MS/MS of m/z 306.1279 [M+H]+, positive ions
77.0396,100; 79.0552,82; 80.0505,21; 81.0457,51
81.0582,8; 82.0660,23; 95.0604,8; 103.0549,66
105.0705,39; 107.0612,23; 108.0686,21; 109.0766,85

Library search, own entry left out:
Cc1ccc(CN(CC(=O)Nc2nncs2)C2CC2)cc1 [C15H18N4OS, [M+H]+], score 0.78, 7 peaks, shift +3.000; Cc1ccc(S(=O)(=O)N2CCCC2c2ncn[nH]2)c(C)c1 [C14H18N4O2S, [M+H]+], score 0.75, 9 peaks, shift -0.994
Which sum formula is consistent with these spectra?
C15H19N3O2S
Precursor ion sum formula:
C15H20N3O2S+
Top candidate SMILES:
c1(S(=O)(=O)N2Cc3c[nH]nc3C(C)C2)ccc(CC)cc1
MS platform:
Bruker timsTOF Pro 2
Collision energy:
60 eV
CCS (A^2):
178.9
